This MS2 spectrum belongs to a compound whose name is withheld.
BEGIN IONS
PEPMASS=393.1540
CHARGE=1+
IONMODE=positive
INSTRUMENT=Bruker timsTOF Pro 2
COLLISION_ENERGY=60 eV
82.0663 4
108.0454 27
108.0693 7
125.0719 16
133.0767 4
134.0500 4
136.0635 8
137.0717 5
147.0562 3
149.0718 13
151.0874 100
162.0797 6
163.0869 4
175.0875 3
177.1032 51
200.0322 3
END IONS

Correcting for [M+H]+, the parent compound comes out at 393.1540 - 1.0073 = 392.1467 Da.
Accurate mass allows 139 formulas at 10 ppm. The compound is C19H19F3N4O2 (+1.8 ppm, 11 rings plus double bonds).
The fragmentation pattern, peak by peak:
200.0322 C9H5F3NO+, loss of C10H15N3O
163.0869 C9H11N2O+, loss of C10H9F3N2O
136.0635 C7H8N2O+, loss of C12H12F3N2O
82.0663 C5H8N+, loss of C14H12F3N3O2
Give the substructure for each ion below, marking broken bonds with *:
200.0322 *Cc1nc2cc(C(F)(F)F)ccc2o1
Best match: 2-{[4-(4-methoxypyridin-2-yl)piperazin-1-yl]methyl}-5-(trifluoromethyl)-1,3-benzoxazole (C19H19F3N4O2), SMILES COc1ccnc(N2CCN(Cc3nc4cc(C(F)(F)F)ccc4o3)CC2)c1
